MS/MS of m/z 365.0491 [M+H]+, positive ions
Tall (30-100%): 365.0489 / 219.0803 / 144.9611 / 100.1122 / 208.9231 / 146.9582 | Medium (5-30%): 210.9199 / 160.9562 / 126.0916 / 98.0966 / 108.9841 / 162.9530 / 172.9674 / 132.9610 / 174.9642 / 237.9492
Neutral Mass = 364.0415
Candidate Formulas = C14H18Cl2N2O3S (+0.8 ppm), C22H14Cl2O (-1.0 ppm), C11H14FN4O5PS (+3.2 ppm), C12H8F4N4O5 (-3.5 ppm), C16H6ClFN8 (+8.3 ppm); 163 CHNOPSFCl formulas within 10 ppm
Formula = C14H18Cl2N2O3S
Rdbe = 6
Smiles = O=C(CNS(=O)(=O)c1c(Cl)cccc1Cl)N1CCCCCC1
Name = N-[2-(azepan-1-yl)-2-oxoethyl]-2,6-dichlorobenzene-1-sulfonamide
Instrument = Bruker timsTOF Pro 2
Collision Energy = stepped 20/40/60 eV
Ccs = 176.2
